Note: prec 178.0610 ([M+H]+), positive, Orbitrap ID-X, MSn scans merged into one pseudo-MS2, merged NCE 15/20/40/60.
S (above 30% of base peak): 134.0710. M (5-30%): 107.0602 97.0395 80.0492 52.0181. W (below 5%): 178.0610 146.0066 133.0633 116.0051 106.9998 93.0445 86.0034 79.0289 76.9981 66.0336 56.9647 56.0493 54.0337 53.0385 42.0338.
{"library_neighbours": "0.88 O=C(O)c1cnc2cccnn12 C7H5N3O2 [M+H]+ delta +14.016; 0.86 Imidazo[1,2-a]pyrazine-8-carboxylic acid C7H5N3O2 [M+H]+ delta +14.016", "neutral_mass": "177.0538", "formula": "C8H7N3O2", "fragments": "134.0710 C7H8N3+", "smiles": "Cc1cn2ccnc(C(=O)O)c2n1"}
